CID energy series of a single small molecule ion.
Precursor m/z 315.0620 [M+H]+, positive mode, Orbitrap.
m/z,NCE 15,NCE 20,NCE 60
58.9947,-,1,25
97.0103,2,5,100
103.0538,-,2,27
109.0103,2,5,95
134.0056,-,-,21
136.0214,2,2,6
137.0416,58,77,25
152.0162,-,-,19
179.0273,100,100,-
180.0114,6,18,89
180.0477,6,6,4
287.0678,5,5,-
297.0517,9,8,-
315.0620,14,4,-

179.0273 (C8H7N2OS+) dominates at low energy and 97.0103 (C5H5S+) at high energy.
Interpreted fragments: 179.0273 C8H7N2OS+, 152.0162 C7H6NOS+, 137.0416 C8H9S+, 134.0056 C7H4NS+, 109.0103 C6H5S+, 97.0103 C5H5S+. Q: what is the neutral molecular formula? C16H14N2OS2. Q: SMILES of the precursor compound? O=C(NCC1(c2ccsc2)CC1)c1nc2ccccc2s1.
